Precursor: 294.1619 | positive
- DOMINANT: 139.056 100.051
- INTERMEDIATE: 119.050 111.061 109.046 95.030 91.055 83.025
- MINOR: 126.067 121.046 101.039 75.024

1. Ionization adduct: [M+H]+
2. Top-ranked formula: C15H20FN3O2
3. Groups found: benzene ring, aryl fluoride
4. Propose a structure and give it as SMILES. Cc1nn(C(C)(C)C)c(=O)n1CCOc1cccc(F)c1
5. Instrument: Bruker timsTOF Pro 2
6. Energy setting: 40 eV
7. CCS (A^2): 164.9
